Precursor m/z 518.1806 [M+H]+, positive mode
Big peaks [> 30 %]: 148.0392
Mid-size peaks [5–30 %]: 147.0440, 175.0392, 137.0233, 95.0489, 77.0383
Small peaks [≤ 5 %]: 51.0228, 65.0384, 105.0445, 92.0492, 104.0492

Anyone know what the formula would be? C29H27NO8. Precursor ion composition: C29H28NO8+. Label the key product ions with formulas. 175.0392 C10H7O3+, 148.0392 C8H6NO2+, 147.0440 C9H7O2+, 137.0233 C7H5O3+, 95.0489 C6H7O+. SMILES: O=C(O)CCc1cc(C(=O)c2ccc(OC3CCCC3)cc2O)ccc1OCc1ccc2c(=O)[nH]oc2c1. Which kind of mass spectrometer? Orbitrap ID-X. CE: 60% (normalized).
